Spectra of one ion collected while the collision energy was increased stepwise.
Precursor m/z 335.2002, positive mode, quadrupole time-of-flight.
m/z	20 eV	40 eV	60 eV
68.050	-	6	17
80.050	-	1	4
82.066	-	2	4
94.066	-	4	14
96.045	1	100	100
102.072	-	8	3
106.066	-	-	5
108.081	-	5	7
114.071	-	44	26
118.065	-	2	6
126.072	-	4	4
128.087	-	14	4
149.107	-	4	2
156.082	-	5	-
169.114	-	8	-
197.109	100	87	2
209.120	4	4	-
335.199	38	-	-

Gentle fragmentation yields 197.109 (C10H14FN2O+) as the main ion, while stronger fragmentation makes 96.045 (C5H6NO+) the main ion.
Q: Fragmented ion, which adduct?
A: [M+H]+
Q: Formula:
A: C16H23FN6O
Q: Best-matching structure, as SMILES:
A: c1cnc(CN(C)CC2CC(F)CN2Cc2cc(C)no2)nc1N
